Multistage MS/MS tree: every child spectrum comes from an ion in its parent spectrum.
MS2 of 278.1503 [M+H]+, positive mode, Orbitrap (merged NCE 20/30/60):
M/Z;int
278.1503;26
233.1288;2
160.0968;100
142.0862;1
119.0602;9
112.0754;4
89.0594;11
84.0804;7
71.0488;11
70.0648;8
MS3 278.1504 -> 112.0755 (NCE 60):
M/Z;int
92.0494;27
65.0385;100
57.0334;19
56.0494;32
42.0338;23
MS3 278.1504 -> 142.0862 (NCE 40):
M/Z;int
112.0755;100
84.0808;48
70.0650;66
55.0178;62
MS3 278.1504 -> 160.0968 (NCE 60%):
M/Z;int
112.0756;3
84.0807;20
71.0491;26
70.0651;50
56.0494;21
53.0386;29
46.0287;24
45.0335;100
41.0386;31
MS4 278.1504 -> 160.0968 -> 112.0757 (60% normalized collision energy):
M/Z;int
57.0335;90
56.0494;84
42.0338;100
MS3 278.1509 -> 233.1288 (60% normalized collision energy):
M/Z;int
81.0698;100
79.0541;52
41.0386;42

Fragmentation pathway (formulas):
C14H20N3O3+ -(C8H10N2O2)-> C6H10NO+
C14H20N3O3+ -(C7H8N2O)-> C7H12NO2+
C14H20N3O3+ -(C7H6N2)-> C7H14NO3+ -(CH4O2)-> C6H10NO+
C14H20N3O3+ -(CH3NO)-> C13H17N2O2+
Composition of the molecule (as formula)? C14H19N3O3. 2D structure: CC(O)C(=O)NC(C)(CO)Cn1cnc2ccccc21.
